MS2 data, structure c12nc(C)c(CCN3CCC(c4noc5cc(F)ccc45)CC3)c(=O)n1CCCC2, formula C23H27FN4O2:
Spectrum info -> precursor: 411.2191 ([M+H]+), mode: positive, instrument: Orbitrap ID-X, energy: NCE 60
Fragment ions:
LARGE (over 30%): [191.1180 [C11H15N2O+]]
MEDIUM (5 to 30%): [110.0598]
SMALL (up to 5%): [69.0332]
